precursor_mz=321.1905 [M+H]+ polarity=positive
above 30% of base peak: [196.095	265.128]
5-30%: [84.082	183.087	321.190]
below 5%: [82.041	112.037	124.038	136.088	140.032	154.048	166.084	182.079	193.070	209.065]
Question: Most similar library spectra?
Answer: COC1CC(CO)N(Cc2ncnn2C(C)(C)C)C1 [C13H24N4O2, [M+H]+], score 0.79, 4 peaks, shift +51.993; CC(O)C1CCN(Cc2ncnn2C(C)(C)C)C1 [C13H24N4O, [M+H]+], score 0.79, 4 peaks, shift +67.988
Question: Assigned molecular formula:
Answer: C14H23F3N4O
Question: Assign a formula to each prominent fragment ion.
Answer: 265.128 C10H16F3N4O+, 196.095 C8H13F3NO+, 182.079 C7H11F3NO+, 84.082 C5H10N+
Question: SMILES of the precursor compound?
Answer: CC1(C)CN(Cc2ncnn2C(C)(C)C)CC(C(F)(F)F)O1
Question: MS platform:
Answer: Bruker timsTOF Pro 2
Question: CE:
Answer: 20/40/60 eV combined
Question: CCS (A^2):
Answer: 174.7
